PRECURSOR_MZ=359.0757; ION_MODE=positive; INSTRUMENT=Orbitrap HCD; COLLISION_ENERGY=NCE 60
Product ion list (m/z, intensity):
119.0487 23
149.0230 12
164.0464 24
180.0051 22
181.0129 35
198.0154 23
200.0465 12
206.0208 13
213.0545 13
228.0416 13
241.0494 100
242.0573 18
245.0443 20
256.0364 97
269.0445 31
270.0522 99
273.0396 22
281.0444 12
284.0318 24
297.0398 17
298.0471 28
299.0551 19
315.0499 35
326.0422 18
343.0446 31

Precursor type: [M+H]+
Q: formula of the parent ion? C18H15O8+
Ion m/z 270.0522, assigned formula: C15H10O5+
Molecular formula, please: C18H14O8
How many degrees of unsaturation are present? 12
In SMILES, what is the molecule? COc1cc(-c2coc3cc4c(c(O)c3c2=O)OCO4)cc(O)c1OC
Name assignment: Dichotomitin
